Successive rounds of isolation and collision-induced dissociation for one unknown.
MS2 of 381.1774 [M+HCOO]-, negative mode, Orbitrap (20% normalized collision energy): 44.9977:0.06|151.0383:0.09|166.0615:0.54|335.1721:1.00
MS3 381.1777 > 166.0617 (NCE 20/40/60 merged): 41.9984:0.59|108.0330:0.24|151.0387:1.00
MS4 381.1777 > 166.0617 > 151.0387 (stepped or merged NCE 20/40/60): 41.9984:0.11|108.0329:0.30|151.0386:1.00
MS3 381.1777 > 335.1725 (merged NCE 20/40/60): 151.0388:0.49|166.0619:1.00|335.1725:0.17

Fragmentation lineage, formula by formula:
C17H25N4O6- -(C10H17NO4)-> C7H8N3O2- -(CH3)-> C6H5N3O2-
C17H25N4O6- -(CH2O2)-> C16H23N4O4-
1. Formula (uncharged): C16H24N4O4
2. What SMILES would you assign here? COc1ncc(NC(=O)NC2CC(C)(C)OC2(C)C)cc1C(N)=O
